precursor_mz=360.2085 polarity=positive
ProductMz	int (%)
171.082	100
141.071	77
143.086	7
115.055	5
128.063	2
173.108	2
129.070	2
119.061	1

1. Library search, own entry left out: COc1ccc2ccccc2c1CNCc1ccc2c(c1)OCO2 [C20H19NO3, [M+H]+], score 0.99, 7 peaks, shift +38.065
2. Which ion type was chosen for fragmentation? [M+H]+
3. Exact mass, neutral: 359.1998
4. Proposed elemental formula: C23H25N3O
5. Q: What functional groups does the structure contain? methoxy, secondary amine, benzene ring, imidazole
6. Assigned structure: COc1ccc2ccccc2c1CNC(c1nc2ccccc2[nH]1)C(C)C
7. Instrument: Bruker timsTOF Pro 2
8. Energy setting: 40 eV
